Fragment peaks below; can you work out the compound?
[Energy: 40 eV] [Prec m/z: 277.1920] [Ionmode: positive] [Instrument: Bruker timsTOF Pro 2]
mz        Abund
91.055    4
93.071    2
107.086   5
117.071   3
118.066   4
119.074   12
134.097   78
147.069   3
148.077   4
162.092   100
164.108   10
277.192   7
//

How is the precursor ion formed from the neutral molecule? [M+H]+
What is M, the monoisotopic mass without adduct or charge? 276.1838
Which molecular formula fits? C16H24N2O2
Give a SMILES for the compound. Cc1nc(C(C)C)ccc1C(=O)N(C)CC1CCOC1
Best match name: N,2-dimethyl-N-[(oxolan-3-yl)methyl]-6-(propan-2-yl)pyridine-3-carboxamide
